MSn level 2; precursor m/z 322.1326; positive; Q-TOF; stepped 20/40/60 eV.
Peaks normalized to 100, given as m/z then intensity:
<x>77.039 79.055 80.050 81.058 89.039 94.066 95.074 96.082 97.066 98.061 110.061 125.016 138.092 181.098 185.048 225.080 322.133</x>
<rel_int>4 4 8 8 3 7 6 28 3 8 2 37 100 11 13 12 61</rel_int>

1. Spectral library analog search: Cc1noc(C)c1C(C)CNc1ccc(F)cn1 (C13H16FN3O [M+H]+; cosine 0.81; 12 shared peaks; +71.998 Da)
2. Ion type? [M+H]+
3. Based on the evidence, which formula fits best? C16H20ClN3O2
4. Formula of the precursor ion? C16H21ClN3O2+
5. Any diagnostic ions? 125.016 = chlorobenzyl; 77.039 = phenyl
6. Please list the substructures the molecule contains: urea, benzene ring, aryl chloride
7. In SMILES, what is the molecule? CCC(NC(=O)NCc1cccc(Cl)c1)c1c(C)noc1C
